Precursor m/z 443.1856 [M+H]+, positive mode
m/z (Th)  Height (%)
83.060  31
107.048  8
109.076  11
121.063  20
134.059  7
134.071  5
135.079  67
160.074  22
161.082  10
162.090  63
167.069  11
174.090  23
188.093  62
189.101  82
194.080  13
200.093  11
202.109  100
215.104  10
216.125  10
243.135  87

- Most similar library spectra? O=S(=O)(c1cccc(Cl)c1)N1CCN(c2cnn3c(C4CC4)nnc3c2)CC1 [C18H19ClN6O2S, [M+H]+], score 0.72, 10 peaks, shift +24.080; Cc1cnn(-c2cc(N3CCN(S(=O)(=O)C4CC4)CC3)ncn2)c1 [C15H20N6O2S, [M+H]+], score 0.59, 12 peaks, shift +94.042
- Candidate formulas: C21H26N6O3S (-0.9 ppm), C14H28F5N4O4P (+3.4 ppm), C12H26F4N6O7 (-3.6 ppm), C21H23FN6O4 (+4.2 ppm), C13H24F6N6O4 (+4.5 ppm); 100 CHNOPSFCl formulas within 5 ppm
- Which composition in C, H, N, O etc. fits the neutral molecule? C21H26N6O3S
- Annotated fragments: 243.135 C12H15N6+, 202.109 C10H12N5+, 189.101 C9H11N5+, 188.093 C9H10N5+, 162.090 C8H10N4+, 160.074 C8H8N4+, 135.079 C7H9N3+, 83.060 C4H7N2+
- Equivalents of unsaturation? 12
- 2D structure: COc1cc(S(=O)(=O)N2CCN(c3cc(-n4ccnc4C)ncn3)CC2)c(C)cc1C
- Instrument: Orbitrap ID-X
- Collision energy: NCE 60%
